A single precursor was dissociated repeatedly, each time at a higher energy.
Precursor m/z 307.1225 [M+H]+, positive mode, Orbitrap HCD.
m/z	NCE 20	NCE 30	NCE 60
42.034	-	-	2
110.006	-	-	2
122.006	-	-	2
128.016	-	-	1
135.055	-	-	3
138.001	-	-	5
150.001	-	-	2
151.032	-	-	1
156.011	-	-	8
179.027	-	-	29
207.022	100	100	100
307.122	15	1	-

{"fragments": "207.022 C9H7N2O2S+, 179.027 C8H7N2OS+", "formula": "C14H18N4O2S", "smiles": "Cc1c(C(=O)N2CCN(C)CC2)sc2ncn(C)c(=O)c12"}
